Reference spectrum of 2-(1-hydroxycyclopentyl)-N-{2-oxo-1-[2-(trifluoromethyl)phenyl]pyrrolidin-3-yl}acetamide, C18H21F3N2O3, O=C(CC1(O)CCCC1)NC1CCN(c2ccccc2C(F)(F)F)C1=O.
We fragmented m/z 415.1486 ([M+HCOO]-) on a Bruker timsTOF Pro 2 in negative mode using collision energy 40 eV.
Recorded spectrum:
small peaks (≤ 5 %): [84.0453 [C4H6NO-]	181.0762]
mid-size peaks (5–30 %): [160.0376 [C7H5F3N-]	186.0534 [C9H7F3N-]]
big peaks (> 30 %): [112.0398 [C5H6NO2-]	285.0851 [C13H12F3N2O2-]]
Collision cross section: 192.1
